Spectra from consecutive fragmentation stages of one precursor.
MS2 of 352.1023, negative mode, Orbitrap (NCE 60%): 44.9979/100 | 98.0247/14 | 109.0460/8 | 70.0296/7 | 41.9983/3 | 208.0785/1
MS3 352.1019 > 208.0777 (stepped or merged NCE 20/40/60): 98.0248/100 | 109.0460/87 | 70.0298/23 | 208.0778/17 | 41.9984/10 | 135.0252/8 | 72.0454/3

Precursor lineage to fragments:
C17H19FNO4S- -(C6H8O2S)-> C11H11FNO2-
1. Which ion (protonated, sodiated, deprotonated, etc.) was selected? [M+HCOO]-
2. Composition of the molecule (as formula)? C16H18FNO2S
3. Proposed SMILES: CC(O)(CNC(=O)Cc1ccc(F)cc1)Cc1ccsc1
4. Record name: 2-(4-fluorophenyl)-N-{2-hydroxy-2-[(thiophen-3-yl)methyl]propyl}acetamide
